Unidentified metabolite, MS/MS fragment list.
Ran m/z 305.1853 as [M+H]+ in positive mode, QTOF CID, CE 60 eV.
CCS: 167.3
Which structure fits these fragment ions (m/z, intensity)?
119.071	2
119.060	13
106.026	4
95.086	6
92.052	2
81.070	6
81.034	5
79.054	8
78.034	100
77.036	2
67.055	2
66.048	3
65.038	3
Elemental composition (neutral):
C17H24N2O3
What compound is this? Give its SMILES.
CCOC(=O)CC1(N(C)C(=O)c2ccccn2)CCCCC1
Which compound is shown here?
ethyl 2-[1-(N-methylpyridine-2-amido)cyclohexyl]acetate
